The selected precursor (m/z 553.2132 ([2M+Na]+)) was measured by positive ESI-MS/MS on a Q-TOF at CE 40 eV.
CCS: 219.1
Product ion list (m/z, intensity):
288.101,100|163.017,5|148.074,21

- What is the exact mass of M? 265.1114
- Which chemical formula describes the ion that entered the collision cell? C28H32F2N2NaO6+
- Fragment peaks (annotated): 288.101 C14H16FNNaO3+, 148.074 C7H11NNaO+
- m/z 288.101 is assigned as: C14H16FNNaO3+
- What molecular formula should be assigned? C14H16FNO3
- What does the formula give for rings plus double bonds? 7
- Does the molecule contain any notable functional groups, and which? carboxylic acid; amide; benzene ring; aryl fluoride
- Compound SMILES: CC(CN(C(=O)c1ccccc1F)C1CC1)C(=O)O
